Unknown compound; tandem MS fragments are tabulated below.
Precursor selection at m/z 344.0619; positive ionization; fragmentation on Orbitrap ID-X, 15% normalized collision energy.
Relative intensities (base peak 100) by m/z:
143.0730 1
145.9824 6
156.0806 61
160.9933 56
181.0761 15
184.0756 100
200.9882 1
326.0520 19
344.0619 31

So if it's [M+H]+, the molecule itself is 344.0619 - 1.0073 = 343.0546 Da.
At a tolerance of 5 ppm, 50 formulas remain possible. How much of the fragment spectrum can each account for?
C17H14ClN3OS 0.0 ppm, 100%
C10H13F3N3O5P +0.4 ppm, 100%
C16H14N3O2PS +0.6 ppm, 100%
C14H17NO5S2 -0.6 ppm, 100%
C9H9F4N5O5 +1.9 ppm, 100%
Tied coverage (C17H14ClN3OS / C14H17NO5S2). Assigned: C17H14ClN3OS | 0.0 ppm | RDBE 12
Product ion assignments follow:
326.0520 C17H13ClN3S+, loss of water (H2O)
184.0756 C12H10NO+, loss of C5H5ClN2S
181.0761 C12H9N2+, loss of C5H6ClNOS
160.9933 C5H6ClN2S+, loss of C12H9NO
156.0806 C11H10N+, loss of C6H5ClN2OS
145.9824 C5H5ClNS+, loss of C12H10N2O
Spectrum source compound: c1ccc(NCC(=O)NN=Cc2ccc(Cl)s2)c2ccccc12, C17H14ClN3OS.
Any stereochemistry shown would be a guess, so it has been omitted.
